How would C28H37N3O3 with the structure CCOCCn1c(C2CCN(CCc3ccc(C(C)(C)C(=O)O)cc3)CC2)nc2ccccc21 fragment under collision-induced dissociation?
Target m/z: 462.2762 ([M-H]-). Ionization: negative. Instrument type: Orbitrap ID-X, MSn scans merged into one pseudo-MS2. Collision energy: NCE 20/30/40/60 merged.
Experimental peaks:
117.0455 = 5, 130.0532 = 4, 143.0610 = 14, 156.0687 = 7, 157.0765 = 9, 169.0765 = 4, 171.0921 = 4, 198.1028 = 9, 200.1185 = 82, 226.1340 = 73, 346.2274 = 92, 372.2431 = 100, 462.2746 = 6.
